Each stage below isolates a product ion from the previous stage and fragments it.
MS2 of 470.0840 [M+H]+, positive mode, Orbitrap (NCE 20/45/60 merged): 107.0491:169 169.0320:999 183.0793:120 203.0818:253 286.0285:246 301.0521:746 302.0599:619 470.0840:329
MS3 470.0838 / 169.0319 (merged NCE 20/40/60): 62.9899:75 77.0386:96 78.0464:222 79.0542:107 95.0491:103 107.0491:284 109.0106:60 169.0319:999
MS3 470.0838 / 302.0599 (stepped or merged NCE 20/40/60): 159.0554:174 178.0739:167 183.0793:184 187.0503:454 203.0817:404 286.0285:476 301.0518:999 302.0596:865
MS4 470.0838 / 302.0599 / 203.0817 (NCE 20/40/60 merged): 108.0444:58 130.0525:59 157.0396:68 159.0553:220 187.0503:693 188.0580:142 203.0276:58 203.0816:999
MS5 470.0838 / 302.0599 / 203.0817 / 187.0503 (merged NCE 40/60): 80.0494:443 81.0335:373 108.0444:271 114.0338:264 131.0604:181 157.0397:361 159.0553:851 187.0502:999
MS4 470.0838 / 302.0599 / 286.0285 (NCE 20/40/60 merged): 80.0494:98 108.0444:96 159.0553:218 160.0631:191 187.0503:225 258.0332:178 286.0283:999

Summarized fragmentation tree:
C22H20N3O5S2+, minus C14H11N3O3S gives C8H9O2S+
1. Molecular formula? C22H19N3O5S2
2. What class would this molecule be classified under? Organoheterocyclic compounds / Benzimidazoles
3. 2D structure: COc1cc2ncn(-c3cc(OCc4ccccc4S(C)(=O)=O)c(C#N)s3)c2cc1OC
